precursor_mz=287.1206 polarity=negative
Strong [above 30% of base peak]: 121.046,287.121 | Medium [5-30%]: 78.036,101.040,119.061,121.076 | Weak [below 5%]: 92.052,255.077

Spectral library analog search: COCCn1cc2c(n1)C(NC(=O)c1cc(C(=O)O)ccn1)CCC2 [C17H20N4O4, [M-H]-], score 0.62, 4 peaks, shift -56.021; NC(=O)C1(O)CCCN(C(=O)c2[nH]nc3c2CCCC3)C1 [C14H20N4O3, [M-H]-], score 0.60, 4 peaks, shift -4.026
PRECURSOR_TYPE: [M-H]-
Which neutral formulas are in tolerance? C11H20F4N2S (-1.6 ppm), C16H17FN2O2 (+1.6 ppm), C9H14F2N8O (+7.0 ppm), C12H23ClF2O3 (-8.7 ppm); 26 CHNOPSFCl formulas within 10 ppm
What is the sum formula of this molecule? C16H17FN2O2
What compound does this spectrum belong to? 2-({[2-(4-fluorophenyl)ethyl](methyl)amino}methyl)pyridine-3-carboxylic acid
Proposed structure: CN(CCc1ccc(F)cc1)Cc1ncccc1C(=O)O
Which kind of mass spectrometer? Bruker timsTOF Pro 2
CE: 20 eV
Collision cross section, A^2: 166.4
